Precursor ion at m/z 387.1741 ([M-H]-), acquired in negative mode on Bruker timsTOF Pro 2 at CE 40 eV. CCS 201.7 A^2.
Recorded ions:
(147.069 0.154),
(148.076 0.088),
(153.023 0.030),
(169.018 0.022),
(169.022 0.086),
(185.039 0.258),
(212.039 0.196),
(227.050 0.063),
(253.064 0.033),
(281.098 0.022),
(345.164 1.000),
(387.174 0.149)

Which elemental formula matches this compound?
C21H28N2O3S
Write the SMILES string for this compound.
CCCC(CCc1ccccc1)NS(=O)(=O)c1ccc(C)c(NC(C)=O)c1
